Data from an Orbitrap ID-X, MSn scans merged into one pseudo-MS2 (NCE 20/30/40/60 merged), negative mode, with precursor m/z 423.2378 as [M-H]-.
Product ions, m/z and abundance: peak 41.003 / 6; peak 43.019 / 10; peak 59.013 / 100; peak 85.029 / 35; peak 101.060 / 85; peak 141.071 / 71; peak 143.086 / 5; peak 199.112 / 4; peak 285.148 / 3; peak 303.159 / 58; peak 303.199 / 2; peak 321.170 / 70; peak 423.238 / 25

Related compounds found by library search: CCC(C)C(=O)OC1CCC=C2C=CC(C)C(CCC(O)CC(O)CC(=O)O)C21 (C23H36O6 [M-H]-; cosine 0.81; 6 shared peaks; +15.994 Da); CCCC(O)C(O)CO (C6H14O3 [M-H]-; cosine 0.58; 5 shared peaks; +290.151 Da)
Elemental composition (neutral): C23H36O7
Which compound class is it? Medium-chain hydroxy acids and derivatives
Elucidated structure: CCC(C)C(=O)OC1CC(O)C=C2C=CC(C)C(CCC(O)CC(O)CC(=O)O)C21
Can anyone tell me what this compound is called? pravastatin
Most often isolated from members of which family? Trichocomaceae
